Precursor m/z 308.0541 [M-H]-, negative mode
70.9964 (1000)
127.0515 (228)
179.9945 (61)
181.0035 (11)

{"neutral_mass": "309.0606", "candidate_formulas": "C8H18F2NO5PS (+0.8 ppm), C13H15N3O2S2 (+2.6 ppm), C12H11F4NO4 (-3.4 ppm), C7H17F2N3O4S2 (-4.8 ppm), C10H16F5NS2 (-9.9 ppm); 66 CHNOPSFCl formulas within 10 ppm", "formula": "C13H15N3O2S2", "groups": "amide; thiophene; thiazole", "smiles": "Cc1nc(-c2ccsc2)sc1C(=O)NC(C)(C)C(N)=O", "name": "2-methyl-2-{[4-methyl-2-(thiophen-3-yl)-1,3-thiazol-5-yl]formamido}propanamide", "instrument": "Bruker timsTOF Pro 2", "collision_energy": "40 eV", "ccs": "174.9"}
